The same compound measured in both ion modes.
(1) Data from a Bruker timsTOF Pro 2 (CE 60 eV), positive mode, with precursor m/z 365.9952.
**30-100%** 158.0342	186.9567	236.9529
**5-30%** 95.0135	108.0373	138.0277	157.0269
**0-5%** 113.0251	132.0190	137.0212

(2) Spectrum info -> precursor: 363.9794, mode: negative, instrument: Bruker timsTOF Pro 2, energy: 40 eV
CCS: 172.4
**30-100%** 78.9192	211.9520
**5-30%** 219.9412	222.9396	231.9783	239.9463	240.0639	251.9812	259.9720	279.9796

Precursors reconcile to 364.9879 from 365.9952 as [M+H]+; 364.9867 from 363.9794 as [M-H]-.
formula	C13H11BrF3NO3
fragments	from the [M-H]- precursor, 259.9720 C12H7BrNO-, 240.0639 C12H9F3NO-, 239.9463 C9H4BrFNO-, 211.9520 C8H4BrFN-, 78.9192 Br-
smiles	c1(C(F)(F)F)cc(Br)ccc1CNC(=O)C1(C(=O)O)CC1
